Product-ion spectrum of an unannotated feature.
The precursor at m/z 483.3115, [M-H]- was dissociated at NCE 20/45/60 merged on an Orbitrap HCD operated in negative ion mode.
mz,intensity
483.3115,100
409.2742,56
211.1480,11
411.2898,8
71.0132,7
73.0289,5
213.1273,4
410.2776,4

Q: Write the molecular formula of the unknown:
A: C30H44O5
Q: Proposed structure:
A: C=C(C)C1CC=C2C(=CCC3(C)C(C(CCC=C(C)C)C(=O)O)C(O)CC23C)C1(C)CCC(=O)O
Q: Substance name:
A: Poricoic acid B
